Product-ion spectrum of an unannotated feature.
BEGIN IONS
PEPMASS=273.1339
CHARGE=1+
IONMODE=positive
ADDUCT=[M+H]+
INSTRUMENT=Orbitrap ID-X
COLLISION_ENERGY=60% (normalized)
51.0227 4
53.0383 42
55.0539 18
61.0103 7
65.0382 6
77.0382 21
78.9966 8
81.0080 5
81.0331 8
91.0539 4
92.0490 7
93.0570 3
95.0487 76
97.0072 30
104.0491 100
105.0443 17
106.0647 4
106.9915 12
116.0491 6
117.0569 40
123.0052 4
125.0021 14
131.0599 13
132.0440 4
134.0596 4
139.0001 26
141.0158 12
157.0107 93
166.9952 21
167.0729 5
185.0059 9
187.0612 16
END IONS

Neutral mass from [M+H]+: 273.1339 - 1.0073 = 272.1266 Da.
5 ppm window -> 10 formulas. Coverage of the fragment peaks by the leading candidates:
C9H17ClN8 +0.6 ppm, 46%
C14H24OS2 -0.9 ppm, 29%
C14H16N4O2 -2.6 ppm, 69%
m/z 95.0487 cannot arise from C9H17ClN8, but from C14H16N4O2 it is readily C6H7O+.
Assigned: C14H16N4O2; ppm error -2.6; rings + double bonds 9.
Fragment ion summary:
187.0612 C9H7N4O+, loss of C5H10O
95.0487 C6H7O+, loss of C8H10N4O
81.0331 C5H5O+, loss of C9H12N4O
77.0382 C6H5+, loss of C8H12N4O2; phenyl
65.0382 C5H5+, loss of C9H12N4O2
55.0539 C4H7+, loss of C10H10N4O2
53.0383 C4H5+, loss of C10H12N4O2
Fragment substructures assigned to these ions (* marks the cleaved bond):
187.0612 *C(=O)Nc1cn(-c2ccccc2)nn1
81.0331 *C(=O)C(*)C1CC1
77.0382 *c1ccccc1
55.0539 *C(*)C1CC1
Answer: C14H16N4O2, COC(C(=O)Nc1cn(-c2ccccc2)nn1)C1CC1
